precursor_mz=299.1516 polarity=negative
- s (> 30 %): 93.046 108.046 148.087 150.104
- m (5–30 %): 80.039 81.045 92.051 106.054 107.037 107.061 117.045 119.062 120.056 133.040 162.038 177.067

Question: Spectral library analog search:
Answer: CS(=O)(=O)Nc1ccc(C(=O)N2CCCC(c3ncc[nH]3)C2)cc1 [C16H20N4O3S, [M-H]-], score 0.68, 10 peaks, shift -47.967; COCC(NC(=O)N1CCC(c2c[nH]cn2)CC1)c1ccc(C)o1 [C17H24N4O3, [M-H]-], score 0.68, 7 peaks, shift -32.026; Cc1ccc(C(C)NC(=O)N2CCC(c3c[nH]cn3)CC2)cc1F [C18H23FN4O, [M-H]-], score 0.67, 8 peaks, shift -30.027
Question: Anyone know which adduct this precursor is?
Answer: [M-H]-
Question: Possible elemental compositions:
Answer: C16H20N4O2 (+0.8 ppm), C9H20N10S (-1.5 ppm), C10H22F2N4O4 (-6.8 ppm), C12H16N10 (+9.8 ppm), C16H25FO2S (+9.8 ppm); 27 CHNOPSFCl formulas within 10 ppm
Question: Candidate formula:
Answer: C16H20N4O2
Question: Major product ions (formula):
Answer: 150.104 C8H12N3-, 148.087 C8H10N3-, 133.040 C7H5N2O-, 108.046 C6H6NO-, 93.046 C5H5N2-
Question: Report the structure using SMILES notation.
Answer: COc1nc(C)ccc1C(=O)N1CCCC(c2ncc[nH]2)C1
Question: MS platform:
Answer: Bruker timsTOF Pro 2
Question: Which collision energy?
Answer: 60 eV
Question: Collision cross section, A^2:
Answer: 174.8
